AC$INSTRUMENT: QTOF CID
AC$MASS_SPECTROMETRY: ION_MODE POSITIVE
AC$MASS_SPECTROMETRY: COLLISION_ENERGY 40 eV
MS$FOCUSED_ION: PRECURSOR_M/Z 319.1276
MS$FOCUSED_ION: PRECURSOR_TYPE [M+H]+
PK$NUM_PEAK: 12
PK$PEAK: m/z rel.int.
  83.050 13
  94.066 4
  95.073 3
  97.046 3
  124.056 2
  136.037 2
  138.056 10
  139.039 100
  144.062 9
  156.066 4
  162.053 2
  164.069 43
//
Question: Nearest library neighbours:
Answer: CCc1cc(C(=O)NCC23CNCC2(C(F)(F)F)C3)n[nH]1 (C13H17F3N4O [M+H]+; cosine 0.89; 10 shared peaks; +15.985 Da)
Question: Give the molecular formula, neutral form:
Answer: C14H17F3N2O3
Question: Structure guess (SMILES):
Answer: N1CC2(CNC(=O)c3oc(CO)cc3C)CC2(C(F)(F)F)C1
